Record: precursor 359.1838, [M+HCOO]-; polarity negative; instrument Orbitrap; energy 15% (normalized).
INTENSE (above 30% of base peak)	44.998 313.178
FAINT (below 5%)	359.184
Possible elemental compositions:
C16H22N6O (+0.3 ppm), C8H24ClFN10 (-0.6 ppm), C12H27FN2O6 (+0.9 ppm), C13H23FN6O2 (-3.4 ppm), C11H22F4N6 (+4.4 ppm); 11 CHNOPSFCl formulas within 5 ppm
Give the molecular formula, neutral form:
C16H22N6O
Label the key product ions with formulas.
313.178 C16H21N6O-
Loss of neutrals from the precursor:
CH2O2 (formic acid from the adduct) to 313.178
Functional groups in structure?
amide; pyrazole
Elucidated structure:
O=C(NCCNc1ccc(-n2cccn2)nn1)C1CCCCC1
